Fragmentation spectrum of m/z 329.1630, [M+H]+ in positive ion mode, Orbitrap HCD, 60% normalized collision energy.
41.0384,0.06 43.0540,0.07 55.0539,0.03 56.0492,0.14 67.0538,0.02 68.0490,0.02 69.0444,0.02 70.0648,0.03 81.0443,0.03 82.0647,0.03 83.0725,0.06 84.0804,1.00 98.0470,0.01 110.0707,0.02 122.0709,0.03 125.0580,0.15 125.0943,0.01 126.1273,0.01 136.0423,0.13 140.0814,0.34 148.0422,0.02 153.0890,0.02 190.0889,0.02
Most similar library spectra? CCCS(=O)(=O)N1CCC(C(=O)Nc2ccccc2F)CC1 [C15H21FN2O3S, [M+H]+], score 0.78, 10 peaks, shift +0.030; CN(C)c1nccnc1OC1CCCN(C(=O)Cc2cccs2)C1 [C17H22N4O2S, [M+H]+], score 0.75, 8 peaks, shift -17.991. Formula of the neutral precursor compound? C14H24N4O3S. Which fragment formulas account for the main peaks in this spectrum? 140.0814 C6H10N3O+; 125.0580 C5H7N3O+; 84.0804 C5H10N+. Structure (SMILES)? CCCS(=O)(=O)N1CCCC(Oc2nccnc2N(C)C)C1.
